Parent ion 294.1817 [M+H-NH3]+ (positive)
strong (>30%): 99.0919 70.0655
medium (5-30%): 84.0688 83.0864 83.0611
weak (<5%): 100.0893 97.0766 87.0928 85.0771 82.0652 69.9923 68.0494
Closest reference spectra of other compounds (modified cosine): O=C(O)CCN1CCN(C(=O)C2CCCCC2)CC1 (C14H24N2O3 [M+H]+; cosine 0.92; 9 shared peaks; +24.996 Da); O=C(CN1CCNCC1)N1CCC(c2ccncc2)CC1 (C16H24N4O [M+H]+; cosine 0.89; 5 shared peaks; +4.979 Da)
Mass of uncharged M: 310.2005
Candidate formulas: C15H26N4O3 (+1.6 ppm), C12H27FN4O4 (-2.1 ppm), C13H31N2O4P (-3.8 ppm), C15H26F4N2 (-7.2 ppm), C13H25F3N4O (+9.4 ppm); 13 CHNOPSFCl formulas within 10 ppm
Formula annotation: C15H26N4O3
Write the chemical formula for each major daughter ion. 99.0919 C5H11N2+, 84.0688 C4H8N2+, 83.0864 C6H11+, 83.0611 C4H7N2+, 70.0655 C4H8N+
Output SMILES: NC(=O)NC(=O)CCN1CCN(C(=O)CC2CCCC2)CC1
Which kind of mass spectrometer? Bruker timsTOF Pro 2
Collision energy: 60 eV
Collision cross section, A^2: 177.6
